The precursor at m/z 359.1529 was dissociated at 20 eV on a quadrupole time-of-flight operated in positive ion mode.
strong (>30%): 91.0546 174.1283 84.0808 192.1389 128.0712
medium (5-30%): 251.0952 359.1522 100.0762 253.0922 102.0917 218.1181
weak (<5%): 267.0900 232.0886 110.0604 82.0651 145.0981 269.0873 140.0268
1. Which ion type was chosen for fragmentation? [M+H]+
2. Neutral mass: 358.1448
3. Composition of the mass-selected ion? C20H24ClN2O2+
4. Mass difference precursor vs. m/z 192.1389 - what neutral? C8H6ClNO
5. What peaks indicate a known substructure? 91.0546 = benzyl/tropylium; 84.0808 = tetrahydropyridinium (piperidine type)
6. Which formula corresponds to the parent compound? C20H23ClN2O2
7. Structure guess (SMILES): O=C(NCc1cccc(Cl)c1)N1CCC(OCc2ccccc2)CC1
8. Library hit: 4-(benzyloxy)-N-[(3-chlorophenyl)methyl]piperidine-1-carboxamide
